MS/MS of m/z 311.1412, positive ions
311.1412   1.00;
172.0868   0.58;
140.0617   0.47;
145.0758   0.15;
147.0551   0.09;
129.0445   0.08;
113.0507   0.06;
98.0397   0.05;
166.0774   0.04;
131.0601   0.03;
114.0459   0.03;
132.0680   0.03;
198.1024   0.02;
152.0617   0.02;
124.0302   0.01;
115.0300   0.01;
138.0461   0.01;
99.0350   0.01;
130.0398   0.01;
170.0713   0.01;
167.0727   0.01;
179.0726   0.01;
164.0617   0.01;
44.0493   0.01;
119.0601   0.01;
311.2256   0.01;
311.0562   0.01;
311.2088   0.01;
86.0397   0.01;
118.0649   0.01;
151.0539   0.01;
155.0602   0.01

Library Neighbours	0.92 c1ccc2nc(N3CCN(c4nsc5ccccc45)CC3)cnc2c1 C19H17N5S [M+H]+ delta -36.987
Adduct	[M+H]+
Candidate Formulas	C16H15FN6 (-1.0 ppm), C17H23ClO3 (+1.1 ppm), C13H24F2N2S2 (-3.1 ppm), C13H21F3N2OS (+4.0 ppm), C13H16F2N6O (-4.6 ppm); 19 CHNOPSFCl formulas within 5 ppm
Formula	C16H15FN6
Fragments	172.0868 C10H10N3+, 140.0617 C6H7FN3+, 129.0445 C8H5N2+
Smiles	Fc1cnc(N2CCN(c3cnc4ccccc4n3)CC2)nc1
Instrument	Orbitrap ID-X
Collision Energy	stepped or merged NCE 20/45/60
